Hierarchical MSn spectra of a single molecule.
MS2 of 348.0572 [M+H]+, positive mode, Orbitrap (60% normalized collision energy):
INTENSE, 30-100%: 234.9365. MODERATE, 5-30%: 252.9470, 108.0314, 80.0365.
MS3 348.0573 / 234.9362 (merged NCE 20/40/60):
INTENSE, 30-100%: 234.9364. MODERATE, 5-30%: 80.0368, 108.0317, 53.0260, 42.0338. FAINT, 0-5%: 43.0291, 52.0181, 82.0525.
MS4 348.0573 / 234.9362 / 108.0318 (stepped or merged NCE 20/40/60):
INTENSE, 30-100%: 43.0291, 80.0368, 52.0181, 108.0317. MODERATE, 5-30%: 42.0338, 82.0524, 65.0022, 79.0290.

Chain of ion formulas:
C12H19IN3O+, minus C7H15N gives C5H4IN2O+, minus I gives C5H4N2O+
FORMULA	C12H18IN3O
SMILES	CC1CC(C)CN(C(=O)c2nn(C)cc2I)C1
